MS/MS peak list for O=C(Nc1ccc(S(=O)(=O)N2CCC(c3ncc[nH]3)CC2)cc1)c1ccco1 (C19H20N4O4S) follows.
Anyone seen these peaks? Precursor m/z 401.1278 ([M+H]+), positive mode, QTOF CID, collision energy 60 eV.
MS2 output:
#ProductMz,rel. int. (%),Ion
95.0605,100,C5H7N2+
95.0128,66,C5H3O2+
186.0557,54,C11H8NO2+
82.0650,29,C5H8N+
130.0656,20,
69.0448,20,C3H5N2+
93.0336,18,
65.0387,14,C5H5+
CCS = 189.4
